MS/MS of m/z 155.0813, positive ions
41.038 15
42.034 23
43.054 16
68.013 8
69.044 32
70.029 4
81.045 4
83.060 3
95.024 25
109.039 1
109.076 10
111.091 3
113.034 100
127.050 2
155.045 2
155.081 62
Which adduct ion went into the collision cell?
[M+H]+
Formulas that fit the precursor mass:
C7H10N2O2 (-1.3 ppm)
Which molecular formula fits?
C7H10N2O2
Can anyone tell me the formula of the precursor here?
C7H11N2O2+
Which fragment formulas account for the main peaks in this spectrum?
113.034 C4H5N2O2+; 95.024 C4H3N2O+; 69.044 C3H5N2+
Neutral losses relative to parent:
C3H6 (propene) to 113.034
Best-matching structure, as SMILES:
CCCn1cc(C(=O)O)cn1
Instrument:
Orbitrap ID-X, MSn scans merged into one pseudo-MS2
Collision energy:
NCE 20/30/40/60 merged
